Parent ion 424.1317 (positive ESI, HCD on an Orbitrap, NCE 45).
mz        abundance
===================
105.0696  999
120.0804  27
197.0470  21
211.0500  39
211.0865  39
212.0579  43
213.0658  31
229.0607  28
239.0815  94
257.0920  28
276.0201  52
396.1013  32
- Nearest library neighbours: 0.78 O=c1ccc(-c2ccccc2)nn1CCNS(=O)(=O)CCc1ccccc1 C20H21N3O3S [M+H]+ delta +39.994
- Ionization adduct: [M+H]+
- Give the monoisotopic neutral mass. 423.1253
- Elemental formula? C22H21N3O4S
- Can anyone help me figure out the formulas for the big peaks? 276.0201 C12H8N2O4S+; 239.0815 C14H11N2O2+; 105.0696 C8H9+
- Key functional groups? lactam; sulfonamide; benzene ring; pyridine
- Molecular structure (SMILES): CCN1C(=O)c2cc(S(=O)(=O)NCc3cccc(C)c3)ccc2Oc2cccnc21
